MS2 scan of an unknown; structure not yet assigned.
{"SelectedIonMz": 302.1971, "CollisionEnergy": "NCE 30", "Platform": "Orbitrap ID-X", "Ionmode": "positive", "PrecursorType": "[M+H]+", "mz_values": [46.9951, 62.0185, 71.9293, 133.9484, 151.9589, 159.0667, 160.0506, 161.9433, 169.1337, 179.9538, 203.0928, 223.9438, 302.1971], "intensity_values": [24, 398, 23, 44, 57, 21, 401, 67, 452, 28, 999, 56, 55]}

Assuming [M+H]+, what neutral mass results? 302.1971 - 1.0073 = 301.1898 Da.
Formula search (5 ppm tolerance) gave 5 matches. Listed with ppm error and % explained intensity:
C16H31NS2 +0.1 ppm, 55%
C16H23N5O -1.5 ppm, 73%
C8H25ClFN9 -2.4 ppm, 54%
C11H23F4N5 +2.9 ppm, 0%
C15H27NO5 +3.0 ppm, 0%
Alternative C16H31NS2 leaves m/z 169.1337 unexplained; C16H23N5O annotates it as C9H17N2O+.
We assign C16H23N5O, which fits the MS/MS peaks best (-1.5 ppm; RDBE = 8).
Fragment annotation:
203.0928 C10H11N4O+, loss of C6H13N
169.1337 C9H17N2O+, loss of C7H7N3
160.0506 C8H6N3O+, loss of C8H18N2
Pieces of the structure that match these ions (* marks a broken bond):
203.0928 *CCNC(=O)c1c(N)nn2ccccc12
169.1337 *C(=O)NCCN1CCCC(C)C1
160.0506 *C(=O)c1c(N)nn2ccccc12
The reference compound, CC1CCCN(CCNC(=O)c2c(N)nn3ccccc23)C1, has the formula C16H23N5O.
